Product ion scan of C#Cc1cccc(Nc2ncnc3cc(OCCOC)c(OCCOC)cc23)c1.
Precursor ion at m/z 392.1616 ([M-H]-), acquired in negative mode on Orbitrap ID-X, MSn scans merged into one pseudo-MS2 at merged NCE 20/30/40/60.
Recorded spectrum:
strong (>30%): 246.0664 274.0611 302.0922 333.1103 392.1597
medium (5-30%): 218.0717 275.0690 288.0767
